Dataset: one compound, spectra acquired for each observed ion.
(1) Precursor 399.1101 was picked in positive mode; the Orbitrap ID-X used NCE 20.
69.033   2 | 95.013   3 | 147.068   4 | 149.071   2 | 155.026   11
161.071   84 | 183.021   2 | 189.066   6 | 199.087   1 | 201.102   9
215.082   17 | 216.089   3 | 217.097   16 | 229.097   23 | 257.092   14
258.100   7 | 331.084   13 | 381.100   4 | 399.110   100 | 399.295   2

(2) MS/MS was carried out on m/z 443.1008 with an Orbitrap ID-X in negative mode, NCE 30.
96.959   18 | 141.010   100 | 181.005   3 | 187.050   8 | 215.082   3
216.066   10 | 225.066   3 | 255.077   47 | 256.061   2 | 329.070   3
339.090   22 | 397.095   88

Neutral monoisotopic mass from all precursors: 398.1028 from 399.1101 as [M+H]+, 398.1026 from 443.1008 as [M+HCOO]-.
Which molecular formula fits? C21H19ClN2O4. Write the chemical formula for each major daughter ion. from the [M+HCOO]- precursor, 397.095 C21H18ClN2O4-, 339.090 C19H16ClN2O2-, 329.070 C17H14ClN2O3-, 255.077 C14H11N2O3-, 215.082 C12H11N2O2-. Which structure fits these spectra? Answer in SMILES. Cc1ccc(NC(=O)c2ccco2)cc1NC(=O)COc1ccc(Cl)cc1C. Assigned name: N-(3-{[(4-chloro-2-methylphenoxy)acetyl]amino}-4-methylphenyl)-2-furamide.
